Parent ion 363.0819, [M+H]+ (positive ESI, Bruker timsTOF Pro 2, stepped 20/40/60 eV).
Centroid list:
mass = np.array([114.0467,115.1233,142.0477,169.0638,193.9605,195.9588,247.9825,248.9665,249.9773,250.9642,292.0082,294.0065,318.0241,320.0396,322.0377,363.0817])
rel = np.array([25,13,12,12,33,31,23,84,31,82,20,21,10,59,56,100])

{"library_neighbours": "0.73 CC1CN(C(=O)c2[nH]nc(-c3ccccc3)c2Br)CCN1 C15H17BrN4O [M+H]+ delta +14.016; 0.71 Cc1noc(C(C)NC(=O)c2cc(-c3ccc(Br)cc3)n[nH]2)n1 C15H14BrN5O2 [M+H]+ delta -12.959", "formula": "C16H19BrN4O", "fragments": "320.0396 C14H15BrN3O+; 248.9665 C10H6BrN2O+; 247.9825 C10H7BrN3+", "groups": "amide; tertiary amine; benzene ring; piperazine; pyrazole; aryl bromide", "smiles": "C1CN(C(=O)c2cc(-c3ccc(Br)cc3)n[nH]2)CCN1CC", "name": "1-[3-(4-BROMOPHENYL)-1H-PYRAZOLE-5-CARBONYL]-4-ETHYLPIPERAZINE"}
